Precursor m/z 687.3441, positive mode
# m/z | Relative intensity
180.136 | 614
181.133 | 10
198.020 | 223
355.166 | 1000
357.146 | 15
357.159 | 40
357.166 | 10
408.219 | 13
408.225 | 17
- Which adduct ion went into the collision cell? [2M+Na]+
- Formula: C15H28N2O4S
- Assign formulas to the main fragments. 355.166 C15H28N2NaO4S+, 198.020 C6H9NNaO3S+, 180.136 C9H19NNaO+
- SMILES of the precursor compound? CC(CO)(NC(=O)NCC1CCS(=O)(=O)C1)C1CCCCC1
- Which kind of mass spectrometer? Bruker timsTOF Pro 2
- CE: 60 eV
- CCS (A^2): 255.0
